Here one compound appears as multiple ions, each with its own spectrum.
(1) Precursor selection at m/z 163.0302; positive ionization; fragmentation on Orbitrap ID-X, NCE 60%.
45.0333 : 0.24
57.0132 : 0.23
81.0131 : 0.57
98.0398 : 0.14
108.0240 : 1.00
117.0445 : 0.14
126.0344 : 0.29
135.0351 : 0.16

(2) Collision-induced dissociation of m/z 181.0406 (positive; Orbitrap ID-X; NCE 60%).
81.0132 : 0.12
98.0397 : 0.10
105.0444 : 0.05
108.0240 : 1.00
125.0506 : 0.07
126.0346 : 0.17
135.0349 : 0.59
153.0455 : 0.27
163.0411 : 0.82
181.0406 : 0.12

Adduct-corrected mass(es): 180.0335 from 163.0302 as [M+H-H2O]+, 180.0333 from 181.0406 as [M+H]+.
Q: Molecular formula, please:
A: C8H5FN2O2
Q: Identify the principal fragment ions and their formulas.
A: from the [M+H-H2O]+ precursor, 135.0351 C7H4FN2+
Q: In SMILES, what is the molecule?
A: O=C(O)c1cc(F)cc2[nH]cnc12
